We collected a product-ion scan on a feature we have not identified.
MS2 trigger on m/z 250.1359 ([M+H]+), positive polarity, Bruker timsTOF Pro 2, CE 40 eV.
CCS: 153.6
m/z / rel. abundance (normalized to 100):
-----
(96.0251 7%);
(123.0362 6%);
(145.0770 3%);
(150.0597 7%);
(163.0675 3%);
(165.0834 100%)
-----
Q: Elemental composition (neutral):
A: C13H16FN3O
Q: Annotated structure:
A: O=C(NC1CC1)C1CCCN1c1ncccc1F
